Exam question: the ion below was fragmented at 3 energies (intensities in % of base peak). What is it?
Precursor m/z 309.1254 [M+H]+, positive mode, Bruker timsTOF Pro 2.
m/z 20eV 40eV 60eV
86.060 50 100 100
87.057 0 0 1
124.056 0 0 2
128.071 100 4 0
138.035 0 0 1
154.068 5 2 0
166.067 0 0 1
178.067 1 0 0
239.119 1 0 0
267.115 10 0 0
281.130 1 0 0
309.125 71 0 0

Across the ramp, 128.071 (C6H10NO2+) is the base peak at the low end and 86.060 (C4H8NO+) at the high end.
Interpreted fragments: 267.115 C13H16FN2O3+; 128.071 C6H10NO2+; 86.060 C4H8NO+
Predicted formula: C15H17FN2O4
Output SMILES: CC(=O)N1CCOC(C(=O)N2CCOc3ccc(F)cc32)C1
